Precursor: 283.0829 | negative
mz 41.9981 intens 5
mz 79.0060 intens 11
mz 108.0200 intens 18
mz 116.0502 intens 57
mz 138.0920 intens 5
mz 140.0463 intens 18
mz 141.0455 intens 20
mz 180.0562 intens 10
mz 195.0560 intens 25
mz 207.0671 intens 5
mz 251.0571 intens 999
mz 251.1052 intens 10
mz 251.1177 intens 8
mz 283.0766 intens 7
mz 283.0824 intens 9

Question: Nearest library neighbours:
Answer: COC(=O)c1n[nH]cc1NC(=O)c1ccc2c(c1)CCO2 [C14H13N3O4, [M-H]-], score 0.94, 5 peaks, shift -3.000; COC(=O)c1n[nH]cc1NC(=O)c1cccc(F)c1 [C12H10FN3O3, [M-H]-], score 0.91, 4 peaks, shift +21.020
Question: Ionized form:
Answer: [M-H]-
Question: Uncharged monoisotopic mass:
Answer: 284.0909
Question: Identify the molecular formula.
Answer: C14H12N4O3
Question: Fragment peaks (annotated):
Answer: 251.0571 C13H7N4O2-; 116.0502 C8H6N-
Question: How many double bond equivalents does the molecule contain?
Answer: 11
Question: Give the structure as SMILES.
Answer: COC(=O)c1[nH]ncc1NC(=O)c1ccc2cc[nH]c2c1
Question: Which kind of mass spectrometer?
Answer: Orbitrap ID-X
Question: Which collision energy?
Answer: NCE 30%
